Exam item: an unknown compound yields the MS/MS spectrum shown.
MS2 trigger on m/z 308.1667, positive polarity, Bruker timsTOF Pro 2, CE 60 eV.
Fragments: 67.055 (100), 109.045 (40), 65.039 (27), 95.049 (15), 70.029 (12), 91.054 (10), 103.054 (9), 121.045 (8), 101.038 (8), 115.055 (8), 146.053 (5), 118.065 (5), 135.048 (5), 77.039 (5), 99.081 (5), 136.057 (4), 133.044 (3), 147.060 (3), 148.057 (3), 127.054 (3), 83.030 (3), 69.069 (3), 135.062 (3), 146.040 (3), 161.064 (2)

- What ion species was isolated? [M+H]+
- What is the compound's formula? C17H22FNO3
- Elucidated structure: COCC1(C(=O)N2CCOC(c3ccccc3F)C2)CCC1
- Can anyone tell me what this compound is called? 2-(2-fluorophenyl)-4-[1-(methoxymethyl)cyclobutanecarbonyl]morpholine
